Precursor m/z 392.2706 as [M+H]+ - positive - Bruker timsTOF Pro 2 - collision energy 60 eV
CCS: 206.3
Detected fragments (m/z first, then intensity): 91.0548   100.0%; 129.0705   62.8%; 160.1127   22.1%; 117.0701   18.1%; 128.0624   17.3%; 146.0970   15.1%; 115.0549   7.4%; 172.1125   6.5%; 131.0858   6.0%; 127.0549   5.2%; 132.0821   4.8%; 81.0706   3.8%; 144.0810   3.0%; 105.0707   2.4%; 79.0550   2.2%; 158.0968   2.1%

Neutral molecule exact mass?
391.2624
Ion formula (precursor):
C25H34N3O+
Assigned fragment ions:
160.1127 C11H14N+, 129.0705 C10H9+, 91.0548 C7H7+
Fragment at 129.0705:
C10H9+
Anyone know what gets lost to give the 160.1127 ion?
C14H20N2O
Anything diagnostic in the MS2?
91.0548 = benzyl/tropylium
Elemental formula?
C25H33N3O
Note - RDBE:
11
Substructures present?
amide, primary amine, tertiary amine, benzene ring, pyrrolidine
Inferred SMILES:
NCC1CN(CC(=O)NC(c2ccccc2)C2CCCC2)CC1c1ccccc1
